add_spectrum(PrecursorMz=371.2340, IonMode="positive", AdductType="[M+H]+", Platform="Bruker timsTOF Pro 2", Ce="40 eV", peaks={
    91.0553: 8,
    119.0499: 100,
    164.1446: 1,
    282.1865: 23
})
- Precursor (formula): C22H31N2O3+
- Major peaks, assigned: 282.1865 C19H24NO+, 119.0499 C8H7O+, 91.0553 C7H7+
- What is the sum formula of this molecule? C22H30N2O3
- Double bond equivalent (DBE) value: 9
- Proposed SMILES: Cc1ccc(C(=O)NC(C(=O)NCCO)C23CC4CC(CC(C4)C2)C3)cc1
